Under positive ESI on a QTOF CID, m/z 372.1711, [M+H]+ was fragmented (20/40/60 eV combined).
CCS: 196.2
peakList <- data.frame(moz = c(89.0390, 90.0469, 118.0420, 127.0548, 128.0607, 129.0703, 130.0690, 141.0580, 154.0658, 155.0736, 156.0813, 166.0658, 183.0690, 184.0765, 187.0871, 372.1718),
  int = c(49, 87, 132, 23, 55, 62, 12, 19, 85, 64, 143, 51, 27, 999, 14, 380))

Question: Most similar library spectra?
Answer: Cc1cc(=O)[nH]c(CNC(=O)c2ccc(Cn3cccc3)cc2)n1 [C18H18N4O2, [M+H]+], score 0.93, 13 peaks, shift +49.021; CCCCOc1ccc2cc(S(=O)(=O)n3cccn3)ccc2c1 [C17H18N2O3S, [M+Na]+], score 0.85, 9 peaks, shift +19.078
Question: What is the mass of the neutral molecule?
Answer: 371.1634
Question: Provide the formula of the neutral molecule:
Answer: C23H21N3O2
Question: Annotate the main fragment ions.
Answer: 184.0765 C12H10NO+; 156.0813 C11H10N+; 90.0469 C7H6+
Question: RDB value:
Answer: 15
Question: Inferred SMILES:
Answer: O=C(c1ccc(Cn2cccc2)cc1)N1CCC2(C1)C(=O)Nc1ccccc12
